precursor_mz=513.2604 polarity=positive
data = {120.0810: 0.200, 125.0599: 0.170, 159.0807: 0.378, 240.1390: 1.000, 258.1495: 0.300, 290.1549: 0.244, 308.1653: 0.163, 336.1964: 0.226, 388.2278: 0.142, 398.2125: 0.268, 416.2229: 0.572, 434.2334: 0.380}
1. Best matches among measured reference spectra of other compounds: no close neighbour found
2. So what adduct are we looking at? [M+NH4]+
3. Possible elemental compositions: C15H32F3N7O8 (+0.3 ppm), C28H33NO7 (+1.8 ppm), C26H38FNO3S2 (-2.3 ppm), C21H35F6NO3S (+4.8 ppm); 105 CHNOPSFCl formulas within 5 ppm
4. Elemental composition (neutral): C28H33NO7
5. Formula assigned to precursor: C28H37N2O7+
6. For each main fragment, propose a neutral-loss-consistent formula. 434.2334 C27H32NO4+; 416.2229 C27H30NO3+; 120.0810 C8H10N+
7. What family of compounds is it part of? Cytochalasans
8. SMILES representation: CC1CC=CC2C3OC3(C)C(C)C3C(Cc4ccccc4)NC(=O)C23OC(=O)OC=CC(C)(O)C1=O
9. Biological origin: Mariannaea elegans, Aspergillus flavipes and others
10. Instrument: Orbitrap ID-X
11. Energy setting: NCE 20%
